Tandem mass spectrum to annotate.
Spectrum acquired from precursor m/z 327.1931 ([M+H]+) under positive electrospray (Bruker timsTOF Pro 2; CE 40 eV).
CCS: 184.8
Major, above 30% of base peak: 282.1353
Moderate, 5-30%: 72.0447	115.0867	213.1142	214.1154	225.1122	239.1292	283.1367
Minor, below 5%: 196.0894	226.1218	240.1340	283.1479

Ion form [M+H]+; neutral M computed as 327.1931 - 1.0073 = 326.1858.
Note: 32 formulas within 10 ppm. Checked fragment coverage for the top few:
C17H22N6O +1.0 ppm, 86%
C14H31FN2OS2 -1.1 ppm, 82%
C13H27FN2O6 +1.6 ppm, 80%
C9H26N8O3S +3.0 ppm, 84%
C17H27FN2OS +9.2 ppm, 82%
Rather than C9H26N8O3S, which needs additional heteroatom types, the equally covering C17H22N6O is selected (+1.0 ppm, RDBE 10).
Which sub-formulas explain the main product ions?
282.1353 C15H16N5O+, loss of dimethylamine or ethylamine (C2H7N)
239.1292 C14H15N4+, loss of C3H8N2O
225.1122 C13H13N4+, loss of C4H10N2O
213.1142 C12H13N4+, loss of C5H10N2O
115.0867 C5H11N2O+, loss of C12H12N4
72.0447 C3H6NO+, loss of C14H17N5
Fragment-to-structure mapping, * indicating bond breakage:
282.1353 *C(=O)NCCNc1nc(-c2ccncc2)nc2c1CCC2
239.1292 *CCNc1nc(-c2ccncc2)nc2c1CCC2
225.1122 *CNc1nc(-c2ccncc2)nc2c1CCC2
213.1142 *Nc1nc(-c2ccncc2)nc2c1CCC2
These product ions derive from CN(C)C(=O)NCCNc1nc(-c2ccncc2)nc2c1CCC2, molecular formula C17H22N6O.
